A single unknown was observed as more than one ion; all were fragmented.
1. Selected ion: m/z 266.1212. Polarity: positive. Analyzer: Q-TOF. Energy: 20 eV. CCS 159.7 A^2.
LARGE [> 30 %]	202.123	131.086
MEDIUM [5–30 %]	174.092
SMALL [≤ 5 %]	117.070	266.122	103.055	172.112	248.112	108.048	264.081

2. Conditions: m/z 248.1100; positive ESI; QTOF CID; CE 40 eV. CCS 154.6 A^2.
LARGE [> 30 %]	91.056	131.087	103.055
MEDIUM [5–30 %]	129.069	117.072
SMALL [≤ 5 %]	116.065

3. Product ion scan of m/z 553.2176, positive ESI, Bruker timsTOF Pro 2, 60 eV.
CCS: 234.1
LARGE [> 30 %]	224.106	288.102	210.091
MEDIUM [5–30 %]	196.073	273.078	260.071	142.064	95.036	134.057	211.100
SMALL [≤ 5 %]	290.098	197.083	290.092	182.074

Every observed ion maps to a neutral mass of 265.1139 from 266.1212 as [M+H]+, 265.1133 from 248.1100 as [M+H-H2O]+, 265.1142 from 553.2176 as [2M+Na]+.
Question: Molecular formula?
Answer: C14H19NO2S
Question: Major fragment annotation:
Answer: from the [M+H]+ precursor, 202.123 C13H16NO+, 174.092 C11H12NO+, 131.086 C10H11+, 117.070 C9H9+
Question: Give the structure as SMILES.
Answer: CS(=O)CCNC(=O)C1(c2ccccc2)CCC1
